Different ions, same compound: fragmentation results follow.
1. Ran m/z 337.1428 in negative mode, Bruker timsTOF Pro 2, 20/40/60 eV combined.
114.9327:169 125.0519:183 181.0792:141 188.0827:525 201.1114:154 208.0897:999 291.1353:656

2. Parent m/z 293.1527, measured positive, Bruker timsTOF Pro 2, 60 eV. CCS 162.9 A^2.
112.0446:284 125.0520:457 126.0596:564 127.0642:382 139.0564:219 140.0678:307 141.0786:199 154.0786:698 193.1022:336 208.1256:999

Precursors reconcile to 292.1446 from 337.1428 as [M+HCOO]-, 292.1454 from 293.1527 as [M+H]+.
What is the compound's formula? C13H17FN6O
MS2 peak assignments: from the [M+HCOO]- precursor, 291.1353 C13H16FN6O-; 208.0897 C10H11FN3O-; 188.0827 C10H10N3O-; 181.0792 C9H10FN2O-; 125.0519 C6H6FN2-
Structure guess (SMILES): CCc1ncnc(N2CCC(O)(Cn3ccnn3)C2)c1F
